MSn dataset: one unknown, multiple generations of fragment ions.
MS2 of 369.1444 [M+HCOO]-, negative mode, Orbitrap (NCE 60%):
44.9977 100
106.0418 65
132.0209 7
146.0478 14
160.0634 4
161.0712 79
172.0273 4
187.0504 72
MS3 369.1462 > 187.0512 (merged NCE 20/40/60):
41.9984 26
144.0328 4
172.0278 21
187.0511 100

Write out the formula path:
C20H21N2O5- -(C10H14O3)-> C10H7N2O2-
Question: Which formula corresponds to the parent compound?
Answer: C19H20N2O3
Question: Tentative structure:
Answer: CCOc1ccc(CC(=O)Nc2ccc3c(c2)CC(=O)N3C)cc1
